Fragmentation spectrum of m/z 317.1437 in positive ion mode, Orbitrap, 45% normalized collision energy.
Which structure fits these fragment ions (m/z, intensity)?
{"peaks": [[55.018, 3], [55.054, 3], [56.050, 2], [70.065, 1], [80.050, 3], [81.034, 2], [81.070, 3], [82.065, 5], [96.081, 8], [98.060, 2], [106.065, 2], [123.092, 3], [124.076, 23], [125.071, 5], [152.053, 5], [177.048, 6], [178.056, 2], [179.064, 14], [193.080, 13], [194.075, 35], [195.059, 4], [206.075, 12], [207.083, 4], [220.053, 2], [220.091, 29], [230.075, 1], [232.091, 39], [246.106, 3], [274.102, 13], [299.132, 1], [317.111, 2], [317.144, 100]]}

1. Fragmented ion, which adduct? [M+H]+
2. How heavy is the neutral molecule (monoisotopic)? 316.1358
3. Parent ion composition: C16H21N4OS+
4. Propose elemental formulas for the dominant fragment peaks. 232.091 C12H14N3S+, 220.091 C11H14N3S+, 194.075 C9H12N3S+, 179.064 C9H11N2S+, 124.076 C7H10NO+
5. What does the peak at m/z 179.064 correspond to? C9H11N2S+
6. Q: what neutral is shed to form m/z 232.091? C4H7NO
7. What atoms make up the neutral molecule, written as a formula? C16H20N4OS
8. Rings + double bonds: 9
9. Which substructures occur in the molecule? lactam, aniline nitrogen, piperazine, thiophene, pyrimidine
10. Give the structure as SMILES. n1c(CC)nc(N2CCN3C(=O)CCC3C2)c2scc(C)c12
